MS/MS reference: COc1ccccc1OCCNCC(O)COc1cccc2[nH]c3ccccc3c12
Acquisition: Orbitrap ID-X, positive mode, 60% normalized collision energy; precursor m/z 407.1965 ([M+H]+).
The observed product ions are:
High (>30%) | 194.0967,100.0755,56.0494
Mid (5-30%) | 222.0920,196.0761,184.0760,183.0683,168.0811,156.0807,95.0489,86.0598,84.0806,82.0649,68.0493,58.0650,44.0494
Low (<5%) | 151.0753,123.0440,70.0650,55.0541
